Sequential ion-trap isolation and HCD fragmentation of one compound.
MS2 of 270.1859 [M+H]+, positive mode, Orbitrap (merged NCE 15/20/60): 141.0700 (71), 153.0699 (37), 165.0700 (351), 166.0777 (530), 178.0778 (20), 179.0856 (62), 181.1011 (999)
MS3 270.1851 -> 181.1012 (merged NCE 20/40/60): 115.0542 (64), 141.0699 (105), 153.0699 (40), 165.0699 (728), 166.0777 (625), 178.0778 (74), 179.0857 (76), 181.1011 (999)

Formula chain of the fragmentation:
C18H24NO+ -(C4H11NO)-> C14H13+
- Best-fit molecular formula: C18H23NO
- Class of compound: Diphenylmethanes
- Give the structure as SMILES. Cc1ccccc1C(OCCN(C)C)c1ccccc1
- Putative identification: Lopac-O-3752
